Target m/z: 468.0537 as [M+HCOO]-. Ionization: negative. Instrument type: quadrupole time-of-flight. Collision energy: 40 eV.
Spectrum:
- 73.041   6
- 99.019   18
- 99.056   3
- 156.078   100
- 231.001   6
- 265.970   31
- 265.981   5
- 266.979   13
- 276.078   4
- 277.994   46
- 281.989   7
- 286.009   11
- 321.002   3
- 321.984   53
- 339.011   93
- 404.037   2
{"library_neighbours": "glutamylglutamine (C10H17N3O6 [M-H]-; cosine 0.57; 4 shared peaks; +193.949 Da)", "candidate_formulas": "C19H16Cl2FN3O3 (+0.5 ppm), C15H18ClNO11 (-3.2 ppm), C22H12ClF2N3O2 (-7.4 ppm), C13H23Cl2NO8S (+7.9 ppm), C14H14N7O5PS (+9.5 ppm); 265 CHNOPSFCl formulas within 10 ppm", "formula": "C19H16Cl2FN3O3", "fragments": "339.011 C15H10Cl2FN2O2-; 321.984 C15H7Cl2FNO2-; 156.078 C6H10N3O2-", "smiles": "NC(=O)CN1CCN(C(=O)c2ccc(F)cc2-c2ccc(Cl)c(Cl)c2)CC1=O"}
